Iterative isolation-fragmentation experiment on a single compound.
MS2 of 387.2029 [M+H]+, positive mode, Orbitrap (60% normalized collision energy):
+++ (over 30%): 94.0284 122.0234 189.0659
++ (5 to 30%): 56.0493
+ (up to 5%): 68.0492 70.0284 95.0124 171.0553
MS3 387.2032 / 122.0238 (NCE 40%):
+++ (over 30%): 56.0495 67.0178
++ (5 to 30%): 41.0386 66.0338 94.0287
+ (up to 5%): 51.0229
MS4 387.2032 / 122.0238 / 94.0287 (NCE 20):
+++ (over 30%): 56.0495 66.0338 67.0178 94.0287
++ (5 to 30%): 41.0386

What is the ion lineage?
C20H27N4O4+, minus C14H23N3O2 gives C6H4NO2+, minus CO gives C5H4NO+
{"formula": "C20H26N4O4", "smiles": "CCc1nnc(C2CC(O)CN2C(=O)c2ccnc(OC3CCCCC3)c2)o1", "name": "(3R,5R)-1-[2-(cyclohexyloxy)pyridine-4-carbonyl]-5-(5-ethyl-1,3,4-oxadiazol-2-yl)pyrrolidin-3-ol"}
